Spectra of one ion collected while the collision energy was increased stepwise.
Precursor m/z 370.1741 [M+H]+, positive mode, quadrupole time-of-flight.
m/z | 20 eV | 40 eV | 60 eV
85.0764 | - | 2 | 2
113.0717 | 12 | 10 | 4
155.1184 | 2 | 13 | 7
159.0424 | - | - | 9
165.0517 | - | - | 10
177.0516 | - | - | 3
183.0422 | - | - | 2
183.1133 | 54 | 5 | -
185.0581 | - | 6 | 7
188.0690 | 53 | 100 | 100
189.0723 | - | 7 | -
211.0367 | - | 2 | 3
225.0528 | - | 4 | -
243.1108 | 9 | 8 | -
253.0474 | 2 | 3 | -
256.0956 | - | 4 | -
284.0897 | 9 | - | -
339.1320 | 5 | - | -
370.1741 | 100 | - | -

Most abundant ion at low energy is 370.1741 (C18H23F3N3O2+); at high energy it is 188.0690 (C9H9F3N+).
{"fragments": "188.0690 C9H9F3N+; 183.1133 C9H15N2O2+; 155.1184 C8H15N2O+; 113.0717 C5H9N2O+", "formula": "C18H22F3N3O2", "smiles": "C1(c2ccc(C(F)(F)F)cc2)C(C(=O)N2CCNCC2)CCC(=O)N1C"}
